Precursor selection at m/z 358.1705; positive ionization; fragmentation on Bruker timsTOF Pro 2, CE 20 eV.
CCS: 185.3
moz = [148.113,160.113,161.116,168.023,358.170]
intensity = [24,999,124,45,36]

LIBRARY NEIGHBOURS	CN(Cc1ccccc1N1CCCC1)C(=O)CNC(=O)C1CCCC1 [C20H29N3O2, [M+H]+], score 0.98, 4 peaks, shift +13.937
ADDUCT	[M+H]+
CANDIDATE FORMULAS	C19H29Cl2NO (+1.7 ppm), C18H23N5OS (+2.5 ppm), C19H24N3O2P (+7.3 ppm); 51 CHNOPSFCl formulas within 10 ppm
FORMULA	C18H23N5OS
FRAGMENTS	168.023 C6H6N3OS+; 160.113 C11H14N+
RDBE	10
SMILES	CN(Cc1ccccc1N1CCCC1)C(=O)Nc1nnc(C2CC2)s1
